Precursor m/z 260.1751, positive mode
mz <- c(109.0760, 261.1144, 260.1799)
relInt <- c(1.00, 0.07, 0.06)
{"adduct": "[M+H]+", "formula": "C15H21N3O", "groups": "aniline nitrogen, benzene ring, pyrazole", "smiles": "c1cccc(N(C)Cc2cn(C)nc2C)c1OCC", "instrument": "Bruker timsTOF Pro 2", "collision_energy": "20 eV", "ccs": "160.3"}
